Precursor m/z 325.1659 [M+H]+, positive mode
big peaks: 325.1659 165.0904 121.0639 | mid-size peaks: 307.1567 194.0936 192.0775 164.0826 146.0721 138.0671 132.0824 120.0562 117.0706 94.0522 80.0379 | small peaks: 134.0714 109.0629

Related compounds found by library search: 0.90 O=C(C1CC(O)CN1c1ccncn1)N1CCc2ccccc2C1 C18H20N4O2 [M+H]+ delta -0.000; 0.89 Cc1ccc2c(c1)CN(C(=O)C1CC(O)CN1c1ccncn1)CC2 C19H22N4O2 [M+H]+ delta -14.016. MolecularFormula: C18H20N4O2. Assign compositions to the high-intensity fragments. 307.1567 C18H19N4O+, 164.0826 C8H10N3O+, 120.0562 C6H6N3+. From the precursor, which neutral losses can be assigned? H2O (water) to 307.1567. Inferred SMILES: CC1c2ccccc2CN1C(=O)C1CC(O)CN1c1ccncn1. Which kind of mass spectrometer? Bruker timsTOF Pro 2. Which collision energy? 40 eV. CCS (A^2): 180.4.
